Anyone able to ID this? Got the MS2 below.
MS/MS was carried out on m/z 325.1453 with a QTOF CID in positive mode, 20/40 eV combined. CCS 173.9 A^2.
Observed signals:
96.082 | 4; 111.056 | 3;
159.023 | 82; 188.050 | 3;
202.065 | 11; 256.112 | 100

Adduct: [M+H]+
Neutral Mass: 324.1368
Precursor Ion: C13H21N6O2S+
Fragments: 256.112 C11H18N3O2S+, 202.065 C7H12N3O2S+, 96.082 C6H10N+
Formula: C13H20N6O2S
Groups: sulfonamide; pyrazole
Smiles: Cc1nn(C)cc1S(=O)(=O)N1CCCC(n2ccnn2)CC1
